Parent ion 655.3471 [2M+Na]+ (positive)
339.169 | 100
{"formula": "C18H24N2O3", "instrument": "Bruker timsTOF Pro 2", "collision_energy": "40 eV", "ccs": "271.9"}
